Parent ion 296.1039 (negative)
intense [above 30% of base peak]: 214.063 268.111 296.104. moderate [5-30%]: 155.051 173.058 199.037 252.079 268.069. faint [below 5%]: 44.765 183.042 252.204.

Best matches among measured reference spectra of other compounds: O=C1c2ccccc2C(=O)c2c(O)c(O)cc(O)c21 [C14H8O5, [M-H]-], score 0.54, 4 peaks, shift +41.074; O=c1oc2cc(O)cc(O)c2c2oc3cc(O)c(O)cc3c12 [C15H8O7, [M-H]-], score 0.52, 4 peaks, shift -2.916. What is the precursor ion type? [M-H]-. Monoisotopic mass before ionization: 297.1113. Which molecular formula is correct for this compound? C16H15N3O3. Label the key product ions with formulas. 268.111 C15H14N3O2-, 252.079 C14H10N3O2-, 214.063 C11H8N3O2-. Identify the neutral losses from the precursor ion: CO (carbon monoxide) to 268.111. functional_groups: amide, methoxy, benzene ring, furan, pyrazole. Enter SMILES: COc1ccccc1-c1cc(NC(=O)c2ccoc2C)[nH]n1. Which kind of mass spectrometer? Bruker timsTOF Pro 2. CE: 20/40/60 eV combined. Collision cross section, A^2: 185.3.
